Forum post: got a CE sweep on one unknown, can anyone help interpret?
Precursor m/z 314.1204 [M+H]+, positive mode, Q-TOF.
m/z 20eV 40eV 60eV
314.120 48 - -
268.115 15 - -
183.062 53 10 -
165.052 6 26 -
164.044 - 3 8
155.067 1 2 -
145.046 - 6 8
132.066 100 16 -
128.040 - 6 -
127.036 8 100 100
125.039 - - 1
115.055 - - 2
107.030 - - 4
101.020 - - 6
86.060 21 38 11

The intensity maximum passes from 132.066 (C5H10NO3+) at low energy to 127.036 (C7H5F2+) at high energy.
1. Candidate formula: C15H17F2NO4
2. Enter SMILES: O=C(O)C1CN(C(=O)CCCc2ccc(F)c(F)c2)CCO1
